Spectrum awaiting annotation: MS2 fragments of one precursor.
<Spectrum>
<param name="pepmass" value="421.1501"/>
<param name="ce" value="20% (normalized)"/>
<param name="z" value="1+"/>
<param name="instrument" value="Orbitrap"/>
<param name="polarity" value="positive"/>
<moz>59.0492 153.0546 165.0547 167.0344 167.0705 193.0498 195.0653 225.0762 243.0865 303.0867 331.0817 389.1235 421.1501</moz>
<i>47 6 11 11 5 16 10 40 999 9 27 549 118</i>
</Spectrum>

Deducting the [M+H]+ adduct from the precursor gives 421.1501 - 1.0073 = 420.1428 Da.
Mass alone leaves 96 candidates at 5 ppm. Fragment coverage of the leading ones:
C16H21N8O4P +1.2 ppm, 100%
C17H20F4N4O4 +1.8 ppm, 100%
C21H24O9 +1.9 ppm, 100%
Tie-break: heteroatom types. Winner C21H24O9 (+1.9 ppm, RDBE 10); runner-up C16H21N8O4P needs more element kinds.
Assigned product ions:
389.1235 C20H21O8+, loss of methanol (CH4O)
225.0762 C11H13O5+, loss of C10H12O4
59.0492 C3H7O+, loss of C18H18O8
The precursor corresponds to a C21H24O9 species with structure CC(Cc1occ(C(=O)c2c(OC)cc(OC)cc2C(=O)OC)c(=O)c1OC)OC.
Name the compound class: Organooxygen compounds / Carbonyl compounds
